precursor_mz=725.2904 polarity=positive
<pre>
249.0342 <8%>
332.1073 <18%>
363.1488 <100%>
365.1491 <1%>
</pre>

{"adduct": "[2M+H]+", "formula": "C17H22N4O3S", "precursor_ion": "C34H45N8O6S2+", "instrument": "Bruker timsTOF Pro 2", "collision_energy": "40 eV", "ccs": "247.8"}
